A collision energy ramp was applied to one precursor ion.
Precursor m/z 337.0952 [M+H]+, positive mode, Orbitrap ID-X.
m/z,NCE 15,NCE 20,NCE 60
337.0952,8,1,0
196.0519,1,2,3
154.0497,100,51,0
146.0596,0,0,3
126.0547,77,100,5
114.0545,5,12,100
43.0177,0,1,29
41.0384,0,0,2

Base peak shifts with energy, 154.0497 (C7H8NO3+) first, then 114.0545 (C5H8NO2+) at the top of the ramp.
Which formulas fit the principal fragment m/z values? 154.0497 C7H8NO3+, 126.0547 C6H8NO2+, 114.0545 C5H8NO2+, 43.0177 C2H3O+
Deduce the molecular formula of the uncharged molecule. C16H17ClN2O4
Report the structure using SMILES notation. Cc1cc(COCC(=O)N2CC(C)Oc3ccc(Cl)cc32)no1
